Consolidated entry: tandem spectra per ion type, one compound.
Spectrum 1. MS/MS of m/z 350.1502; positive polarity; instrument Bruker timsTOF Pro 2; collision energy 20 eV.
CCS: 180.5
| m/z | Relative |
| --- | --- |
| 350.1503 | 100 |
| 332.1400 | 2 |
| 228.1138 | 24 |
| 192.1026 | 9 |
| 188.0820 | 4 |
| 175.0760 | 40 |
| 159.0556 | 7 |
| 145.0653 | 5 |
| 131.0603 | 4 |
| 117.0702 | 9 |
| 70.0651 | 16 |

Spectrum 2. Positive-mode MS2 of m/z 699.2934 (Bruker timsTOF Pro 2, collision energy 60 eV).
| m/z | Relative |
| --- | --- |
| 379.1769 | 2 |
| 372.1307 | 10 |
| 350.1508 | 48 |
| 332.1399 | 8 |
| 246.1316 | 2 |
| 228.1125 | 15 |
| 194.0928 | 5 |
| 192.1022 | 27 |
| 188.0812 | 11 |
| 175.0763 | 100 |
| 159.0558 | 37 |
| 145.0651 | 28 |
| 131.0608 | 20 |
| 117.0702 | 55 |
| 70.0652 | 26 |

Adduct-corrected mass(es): 349.1429 from 350.1502 as [M+H]+, 349.1431 from 699.2934 as [2M+H]+.
formula: C20H19N3O3
fragments: from the [M+H]+ precursor, 228.1138 C13H14N3O+, 192.1026 C11H14NO2+, 175.0760 C11H11O2+, 117.0702 C9H9+, 70.0651 C4H8N+
smiles: O=C(Cc1n[nH]c2ccccc12)N1CCCC1c1ccc2c(c1)OCO2
name: 1-[2-(1,3-dioxaindan-5-yl)pyrrolidin-1-yl]-2-(1H-indazol-3-yl)ethan-1-one
